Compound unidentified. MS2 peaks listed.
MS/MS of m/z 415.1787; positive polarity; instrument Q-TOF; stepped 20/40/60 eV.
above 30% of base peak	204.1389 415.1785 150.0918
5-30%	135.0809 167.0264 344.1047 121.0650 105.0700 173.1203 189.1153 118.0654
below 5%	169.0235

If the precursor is [M+H]+, then M = 415.1787 - 1.0073 = 414.1714 Da.
How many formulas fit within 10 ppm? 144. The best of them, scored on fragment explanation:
C15H27N8O2PS -0.3 ppm, 100%
C23H27ClN2O3 +1.0 ppm, 98%
C14H23FN10O2S +1.0 ppm, 100%
C22H27N2O4P +1.4 ppm, 100%
C21H23FN4O4 +2.6 ppm, 100%
While C23H27ClN2O3 and C22H27N2O4P explain an equal share of the peaks, the assignment goes to C23H27ClN2O3 (+1.0 ppm, RDBE 11).
Fragment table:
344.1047 C19H19ClNO3+, loss of pyrrolidine (C4H9N)
204.1389 C13H18NO+, loss of C10H10ClNO2
167.0264 C9H8ClO+, loss of C14H20N2O2
150.0918 C9H12NO+, loss of C14H16ClNO2
135.0809 C9H11O+, loss of C14H17ClN2O2
Annotation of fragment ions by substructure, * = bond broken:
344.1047 *CC(NC(=O)Cc1cc(Cl)cc2c1OCC2)c1ccc(OC)cc1
204.1389 *C(CN1CCCC1)c1ccc(OC)cc1
167.0264 *Cc1cc(Cl)cc2c1OCC2
150.0918 *CC(N*)c1ccc(OC)cc1
Pretty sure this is 2-(5-chloro-2,3-dihydro-1-benzofuran-7-yl)-N-[1-(4-methoxyphenyl)-2-(pyrrolidin-1-yl)ethyl]acetamide, C23H27ClN2O3, SMILES COc1ccc(C(CN2CCCC2)NC(=O)Cc2cc(Cl)cc3c2OCC3)cc1.
